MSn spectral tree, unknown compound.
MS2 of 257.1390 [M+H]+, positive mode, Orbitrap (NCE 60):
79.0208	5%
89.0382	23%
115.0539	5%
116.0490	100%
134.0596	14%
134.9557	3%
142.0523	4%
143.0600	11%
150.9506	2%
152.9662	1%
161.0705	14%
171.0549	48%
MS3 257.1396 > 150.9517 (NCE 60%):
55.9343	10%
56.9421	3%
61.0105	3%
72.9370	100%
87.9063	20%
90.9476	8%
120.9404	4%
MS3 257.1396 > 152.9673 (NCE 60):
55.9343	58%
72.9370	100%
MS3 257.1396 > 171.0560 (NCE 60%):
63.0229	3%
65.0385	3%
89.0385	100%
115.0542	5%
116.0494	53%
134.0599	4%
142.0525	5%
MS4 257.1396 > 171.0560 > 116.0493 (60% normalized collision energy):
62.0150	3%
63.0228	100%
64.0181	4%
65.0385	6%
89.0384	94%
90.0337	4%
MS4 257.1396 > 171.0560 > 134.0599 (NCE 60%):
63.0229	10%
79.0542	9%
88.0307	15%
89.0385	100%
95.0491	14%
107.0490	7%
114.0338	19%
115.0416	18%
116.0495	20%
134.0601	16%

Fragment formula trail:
C14H17N4O+ -(C4H10N2)-> C10H7N2O+ -(C2HNO)-> C8H6N+
Question: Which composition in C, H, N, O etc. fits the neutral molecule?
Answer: C14H16N4O
Question: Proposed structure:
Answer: NC1CCN(C(=O)c2ccc(-c3cn[nH]c3)cc2)C1
